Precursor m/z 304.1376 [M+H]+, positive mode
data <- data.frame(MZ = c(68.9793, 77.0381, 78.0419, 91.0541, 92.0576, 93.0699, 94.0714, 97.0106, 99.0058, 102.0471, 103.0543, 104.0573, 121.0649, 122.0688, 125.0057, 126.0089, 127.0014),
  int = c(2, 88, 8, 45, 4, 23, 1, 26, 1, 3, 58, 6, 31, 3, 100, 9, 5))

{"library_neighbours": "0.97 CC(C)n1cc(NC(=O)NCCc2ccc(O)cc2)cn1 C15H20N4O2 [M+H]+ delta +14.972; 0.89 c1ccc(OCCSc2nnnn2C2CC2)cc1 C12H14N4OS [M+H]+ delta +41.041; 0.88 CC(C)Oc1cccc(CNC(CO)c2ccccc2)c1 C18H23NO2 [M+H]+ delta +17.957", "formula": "C17H21NO2S", "fragments": "125.0057 C6H5OS+, 103.0543 C8H7+, 77.0381 C6H5+", "smiles": "CC(C)Oc1ccc(CCNC(=O)c2ccc(C)s2)cc1", "name": "5-methyl-N-{2-[4-(propan-2-yloxy)phenyl]ethyl}thiophene-2-carboxamide", "instrument": "Bruker timsTOF Pro 2", "collision_energy": "60 eV", "ccs": "175.7"}
